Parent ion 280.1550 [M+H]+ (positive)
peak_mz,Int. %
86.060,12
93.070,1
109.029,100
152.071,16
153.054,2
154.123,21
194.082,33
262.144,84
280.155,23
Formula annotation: C15H21NO4. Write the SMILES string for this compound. OC1CCCC1C1COCCN1C(=O)c1coc(C)c1. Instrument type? Bruker timsTOF Pro 2. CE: 20 eV. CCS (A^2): 162.1.
